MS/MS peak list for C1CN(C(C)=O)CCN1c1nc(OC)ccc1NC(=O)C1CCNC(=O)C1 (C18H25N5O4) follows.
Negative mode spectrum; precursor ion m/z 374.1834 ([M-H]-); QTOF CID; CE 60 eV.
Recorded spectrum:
mz,intensity,formula
134.0365,100,C6H4N3O-
148.0418,8,C8H6NO2-
148.0472,13,
148.0514,26,C7H6N3O-
149.0603,4,
160.0497,23,C8H6N3O-
161.0730,5,C9H9N2O-
162.0672,13,C8H8N3O-
174.0677,7,C9H8N3O-
176.0457,31,C8H6N3O2-
219.0884,39,C10H11N4O2-
275.1145,5,C13H15N4O3-
CCS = 204.0
